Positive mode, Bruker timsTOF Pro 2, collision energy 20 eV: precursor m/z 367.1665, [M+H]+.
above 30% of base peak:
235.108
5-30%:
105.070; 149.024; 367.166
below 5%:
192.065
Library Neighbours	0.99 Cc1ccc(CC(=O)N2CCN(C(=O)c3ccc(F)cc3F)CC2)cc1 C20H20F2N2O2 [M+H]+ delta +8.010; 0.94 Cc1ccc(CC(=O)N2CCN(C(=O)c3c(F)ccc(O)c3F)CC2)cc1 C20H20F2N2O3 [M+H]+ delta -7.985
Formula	C21H22N2O4
Fragments	235.108 C12H15N2O3+, 149.024 C8H5O3+, 105.070 C8H9+
Smiles	c1(CC(=O)N2CCN(C(=O)c3ccc(C(=O)O)cc3)CC2)ccccc1C
Name	4-{4-[2-(2-methylphenyl)acetyl]piperazine-1-carbonyl}benzoic acid
